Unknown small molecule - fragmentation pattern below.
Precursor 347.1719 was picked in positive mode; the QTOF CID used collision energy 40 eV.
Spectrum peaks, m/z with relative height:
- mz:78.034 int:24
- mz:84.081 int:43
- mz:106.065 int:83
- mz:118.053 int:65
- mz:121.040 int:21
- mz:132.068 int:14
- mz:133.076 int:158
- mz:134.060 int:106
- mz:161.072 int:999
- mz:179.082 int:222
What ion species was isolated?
[M+H]+
Formula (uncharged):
C17H22N4O4
Write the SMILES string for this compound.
O=C(COC(=O)c1ccc(NC2CC2)nc1)NC1CCCCNC1=O
